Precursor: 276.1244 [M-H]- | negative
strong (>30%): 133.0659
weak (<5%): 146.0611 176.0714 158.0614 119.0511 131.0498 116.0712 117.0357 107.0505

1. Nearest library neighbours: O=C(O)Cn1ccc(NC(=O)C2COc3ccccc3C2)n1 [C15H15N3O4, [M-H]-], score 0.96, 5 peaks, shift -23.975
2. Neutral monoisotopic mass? 277.1314
3. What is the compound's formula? C15H19NO4
4. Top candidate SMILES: C1Oc2ccccc2CC1C(=O)NC(C)C(C)C(=O)O
5. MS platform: Bruker timsTOF Pro 2
6. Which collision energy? 40 eV
7. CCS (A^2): 169.7
